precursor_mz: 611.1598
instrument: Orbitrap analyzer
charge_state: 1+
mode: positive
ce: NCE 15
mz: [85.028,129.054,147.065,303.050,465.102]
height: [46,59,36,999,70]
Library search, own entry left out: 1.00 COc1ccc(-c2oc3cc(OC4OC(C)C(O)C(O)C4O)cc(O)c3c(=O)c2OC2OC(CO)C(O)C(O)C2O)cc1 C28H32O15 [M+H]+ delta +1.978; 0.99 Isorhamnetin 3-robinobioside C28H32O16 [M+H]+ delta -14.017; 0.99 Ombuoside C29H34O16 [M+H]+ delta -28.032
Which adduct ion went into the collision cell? [M+H]+
Which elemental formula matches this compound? C27H30O16
Fragmentation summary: 465.102 C21H21O12+; 303.050 C15H11O7+; 147.065 C6H11O4+; 129.054 C6H9O3+; 85.028 C4H5O2+
Any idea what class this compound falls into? Phenylpropanoids and polyketides > Flavonoids > Flavonoid glycosides
NP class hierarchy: Shikimates and Phenylpropanoids > Flavonoids
Compound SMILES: CC1OC(OCC2OC(Oc3c(-c4ccc(O)c(O)c4)oc4cc(O)cc(O)c4c3=O)C(O)C(O)C2O)C(O)C(O)C1O
Which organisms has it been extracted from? Hypericum perforatum, Styphnolobium japonicum, among others
